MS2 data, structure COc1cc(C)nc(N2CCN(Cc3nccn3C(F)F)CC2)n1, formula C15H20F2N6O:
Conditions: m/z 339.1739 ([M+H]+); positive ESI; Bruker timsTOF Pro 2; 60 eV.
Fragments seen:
strong (>30%): 123.0561 166.0982 192.1142
medium (5-30%): 109.0770 110.0609 121.0646 140.0828 149.0593
Collision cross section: 179.5
